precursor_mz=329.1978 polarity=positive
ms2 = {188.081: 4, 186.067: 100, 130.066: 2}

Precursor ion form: [M+H]+. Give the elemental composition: C18H24N4O2. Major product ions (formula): 188.081 C10H10N3O+; 186.067 C10H8N3O+. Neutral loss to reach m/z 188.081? C8H15NO. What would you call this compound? 3-[1-methyl-4-(3-propoxypiperidine-1-carbonyl)-1H-pyrazol-3-yl]pyridine. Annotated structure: CCCOC1CCCN(C(=O)c2cn(C)nc2-c2cccnc2)C1. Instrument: Bruker timsTOF Pro 2. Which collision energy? 40 eV. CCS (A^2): 180.6.
